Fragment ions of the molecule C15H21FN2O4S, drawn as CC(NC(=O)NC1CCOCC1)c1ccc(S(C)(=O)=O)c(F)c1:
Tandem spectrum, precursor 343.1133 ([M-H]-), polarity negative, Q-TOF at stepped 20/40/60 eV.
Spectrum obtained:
102.035 [4] 122.038 [6] 122.042 [5]
153.001 [26] [C7H5O2S-] 158.059 [6] 173.009 [100] [C7H6FO2S-]
216.049 [18] 227.003 [3] 343.113 [47] [C15H20FN2O4S-]
CCS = 183.6
